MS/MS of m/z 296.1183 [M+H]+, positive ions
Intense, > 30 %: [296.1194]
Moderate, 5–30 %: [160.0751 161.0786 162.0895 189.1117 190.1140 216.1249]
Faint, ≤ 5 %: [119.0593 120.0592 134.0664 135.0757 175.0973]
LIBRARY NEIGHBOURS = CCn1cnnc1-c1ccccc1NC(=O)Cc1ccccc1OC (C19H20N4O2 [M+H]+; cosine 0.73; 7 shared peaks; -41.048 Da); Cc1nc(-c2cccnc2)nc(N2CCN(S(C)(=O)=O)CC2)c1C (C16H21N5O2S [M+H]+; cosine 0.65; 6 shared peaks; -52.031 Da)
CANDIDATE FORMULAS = C12H17N5O2S (+2.5 ppm), C17H14FN3O (-3.6 ppm), C7H17F4N5OS (+6.9 ppm), C13H18N3O3P (+8.3 ppm); 29 CHNOPSFCl formulas within 10 ppm
FORMULA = C12H17N5O2S
GROUPS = sulfone, pyrimidine
SMILES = CCCc1cc(N2CC(S(C)(=O)=O)C2)n2ncnc2n1
INSTRUMENT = Bruker timsTOF Pro 2
COLLISION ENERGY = 20/40/60 eV combined
CCS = 170.8
